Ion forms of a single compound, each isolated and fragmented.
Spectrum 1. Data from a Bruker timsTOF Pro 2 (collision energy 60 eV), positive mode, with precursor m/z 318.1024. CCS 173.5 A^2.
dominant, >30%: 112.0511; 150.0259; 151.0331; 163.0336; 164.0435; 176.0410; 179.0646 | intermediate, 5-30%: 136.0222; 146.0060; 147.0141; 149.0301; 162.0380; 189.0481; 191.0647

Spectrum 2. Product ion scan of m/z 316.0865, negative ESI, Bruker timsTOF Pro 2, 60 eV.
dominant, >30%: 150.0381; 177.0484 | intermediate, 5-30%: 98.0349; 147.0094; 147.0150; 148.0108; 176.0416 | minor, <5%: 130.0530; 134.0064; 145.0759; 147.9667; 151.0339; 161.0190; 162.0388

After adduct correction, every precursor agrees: 317.0951 from 318.1024 as [M+H]+; 317.0938 from 316.0865 as [M-H]-.
Which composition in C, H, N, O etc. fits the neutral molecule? C14H15N5O2S
Exercise: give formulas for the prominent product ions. from the [M+H]+ precursor, 179.0646 C9H11N2S+, 176.0410 C9H8N2S+, 163.0336 C8H7N2S+, 151.0331 C7H7N2S+, 112.0511 C4H6N3O+
Which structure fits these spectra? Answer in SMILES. CCc1ccc2nc(NC(=O)Cn3ncn(C)c3=O)sc2c1
